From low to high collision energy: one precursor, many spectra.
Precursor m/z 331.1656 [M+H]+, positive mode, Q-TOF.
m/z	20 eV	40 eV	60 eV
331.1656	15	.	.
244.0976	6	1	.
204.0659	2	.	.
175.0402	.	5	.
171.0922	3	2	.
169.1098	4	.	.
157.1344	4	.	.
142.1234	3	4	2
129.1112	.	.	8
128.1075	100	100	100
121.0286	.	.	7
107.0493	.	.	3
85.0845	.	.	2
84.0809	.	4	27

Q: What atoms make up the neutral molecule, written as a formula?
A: C18H22N2O4
Q: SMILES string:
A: CC(C)(CNC(=O)c1coc2ccccc2c1=O)N1CCOCC1
